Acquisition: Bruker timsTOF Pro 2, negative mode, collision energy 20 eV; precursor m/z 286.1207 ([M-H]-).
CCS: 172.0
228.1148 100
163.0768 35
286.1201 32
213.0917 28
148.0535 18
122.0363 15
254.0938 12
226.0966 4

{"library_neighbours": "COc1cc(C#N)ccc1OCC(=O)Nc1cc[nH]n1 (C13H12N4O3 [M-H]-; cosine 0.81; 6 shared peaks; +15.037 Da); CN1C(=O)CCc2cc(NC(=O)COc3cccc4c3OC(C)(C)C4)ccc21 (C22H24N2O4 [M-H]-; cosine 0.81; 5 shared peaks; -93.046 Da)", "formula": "C15H17N3O3", "fragments": "228.1148 C13H14N3O-, 163.0768 C10H11O2-, 122.0363 C5H4N3O-", "groups": "amide, methoxy, benzene ring, pyrazole", "smiles": "C=CCc1ccc(OCC(=O)Nc2cc[nH]n2)c(OC)c1"}
